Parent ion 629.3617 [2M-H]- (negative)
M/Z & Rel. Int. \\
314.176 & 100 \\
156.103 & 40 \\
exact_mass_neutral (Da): 315.1834
MolecularFormula: C19H25NO3
Count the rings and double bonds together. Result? 8
Can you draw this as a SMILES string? O=C(O)CCC1CCCN(C(=O)Cc2ccc3c(c2)CCC3)C1
Molecule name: 3-{1-[2-(2,3-dihydro-1H-inden-5-yl)acetyl]piperidin-3-yl}propanoic acid
MS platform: Bruker timsTOF Pro 2
CE: 40 eV
Collision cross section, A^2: 250.4
